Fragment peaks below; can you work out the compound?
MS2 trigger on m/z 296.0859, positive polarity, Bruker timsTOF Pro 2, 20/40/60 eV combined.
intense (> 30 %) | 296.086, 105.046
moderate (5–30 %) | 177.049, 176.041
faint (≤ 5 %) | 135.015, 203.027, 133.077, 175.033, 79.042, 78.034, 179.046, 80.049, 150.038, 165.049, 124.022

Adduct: [M+H]+
Formula: C16H13N3OS
Rdbe: 12
Smiles: Cc1nc(-c2ccncc2)sc1C(=O)Nc1ccccc1
Name: 4-methyl-N-phenyl-2-(pyridin-4-yl)-1,3-thiazole-5-carboxamide
